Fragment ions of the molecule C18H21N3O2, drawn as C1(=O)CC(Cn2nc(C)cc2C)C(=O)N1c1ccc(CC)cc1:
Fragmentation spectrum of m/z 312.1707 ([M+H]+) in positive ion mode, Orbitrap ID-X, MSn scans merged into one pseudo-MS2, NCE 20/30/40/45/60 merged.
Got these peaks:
312.170 (24, C18H22N3O2+), 216.102 (100, C13H14NO2+), 188.107 (12, C12H14NO+), 188.070 (21, C11H10NO2+), 160.076 (16, C10H10NO+), 159.068 (13, C10H9NO+), 134.096 (17, C9H12N+), 130.065 (7, C9H8N+), 124.112 (17), 120.081 (12, C8H10N+), 106.065 (20, C7H8N+), 103.054 (10, C8H7+), 97.076 (36, C5H9N2+), 95.049 (9), 79.054 (17, C6H7+), 67.018 (9, C4H3O+)
